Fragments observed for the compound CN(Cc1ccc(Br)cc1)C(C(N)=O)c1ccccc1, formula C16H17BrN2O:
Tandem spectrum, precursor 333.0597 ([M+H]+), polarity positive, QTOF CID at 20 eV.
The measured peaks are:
[168.965, 1000], [333.060, 422], [288.039, 353], [163.087, 82], [134.060, 67], [106.065, 66], [120.081, 57]
